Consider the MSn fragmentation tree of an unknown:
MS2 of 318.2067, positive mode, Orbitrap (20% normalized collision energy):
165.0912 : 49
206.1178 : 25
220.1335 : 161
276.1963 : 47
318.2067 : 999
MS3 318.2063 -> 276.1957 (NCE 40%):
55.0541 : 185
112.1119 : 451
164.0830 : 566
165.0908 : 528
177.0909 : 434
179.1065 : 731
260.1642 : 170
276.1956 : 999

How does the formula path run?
C19H28NO3+ -(C2H2O)-> C17H26NO2+
Which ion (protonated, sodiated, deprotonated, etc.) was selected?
[M+H]+
Neutral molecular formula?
C19H27NO3
Structure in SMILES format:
COc1cc2c(cc1OC)C1CC(=O)C(CC(C)C)CN1CC2
